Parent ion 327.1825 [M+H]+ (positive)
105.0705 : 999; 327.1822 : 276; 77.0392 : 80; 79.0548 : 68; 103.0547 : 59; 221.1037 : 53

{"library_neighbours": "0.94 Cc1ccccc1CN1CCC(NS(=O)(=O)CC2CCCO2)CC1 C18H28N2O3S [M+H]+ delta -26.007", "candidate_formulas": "C18H22N4O2 (+2.9 ppm), C18H30OS2 (+4.3 ppm), C13H23ClN8 (+5.5 ppm); 32 CHNOPSFCl formulas within 10 ppm", "formula": "C18H22N4O2", "fragments": "221.1037 C10H13N4O2+, 105.0705 C8H9+, 103.0547 C8H7+, 79.0548 C6H7+, 77.0392 C6H5+", "smiles": "C(NC(=O)Cc1noc(C23CCC2CNC3)n1)c1ccccc1C", "instrument": "Bruker timsTOF Pro 2", "collision_energy": "stepped 20/40/60 eV", "ccs": "172.5"}
